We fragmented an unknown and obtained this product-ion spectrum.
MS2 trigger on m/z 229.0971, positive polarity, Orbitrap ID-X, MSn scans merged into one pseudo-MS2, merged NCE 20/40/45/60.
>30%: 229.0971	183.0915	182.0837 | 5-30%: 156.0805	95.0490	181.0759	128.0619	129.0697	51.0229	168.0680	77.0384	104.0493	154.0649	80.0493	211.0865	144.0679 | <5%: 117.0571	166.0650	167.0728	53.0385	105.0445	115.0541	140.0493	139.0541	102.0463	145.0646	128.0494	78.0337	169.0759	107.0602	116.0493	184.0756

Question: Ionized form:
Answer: [M+H]+
Question: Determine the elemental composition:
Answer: C13H12N2O2
Question: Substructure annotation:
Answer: carboxylic acid, benzene ring, pyrazole
Question: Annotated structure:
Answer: O=C(O)C1CC1c1cnn(-c2ccccc2)c1
